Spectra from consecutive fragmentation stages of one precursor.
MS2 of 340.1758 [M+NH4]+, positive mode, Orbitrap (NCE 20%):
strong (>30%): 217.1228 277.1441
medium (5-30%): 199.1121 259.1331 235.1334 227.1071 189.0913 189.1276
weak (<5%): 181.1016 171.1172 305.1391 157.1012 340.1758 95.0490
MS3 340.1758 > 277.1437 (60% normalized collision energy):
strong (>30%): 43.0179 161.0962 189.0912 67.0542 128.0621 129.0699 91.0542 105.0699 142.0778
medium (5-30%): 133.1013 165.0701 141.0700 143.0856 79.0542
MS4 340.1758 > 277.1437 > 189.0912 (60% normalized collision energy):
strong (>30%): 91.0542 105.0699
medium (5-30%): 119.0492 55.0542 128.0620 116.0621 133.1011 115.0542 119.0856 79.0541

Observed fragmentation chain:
C17H26NO6+ -(CH5NO2)-> C16H21O4+ -(C4H8O2)-> C12H13O2+
formula	C17H22O6
smiles	C=C1CCC2C(OC(=O)C2(O)COC(C)=O)C2C(=C)C(O)CC12
name	Solstitialin A 13-acetate
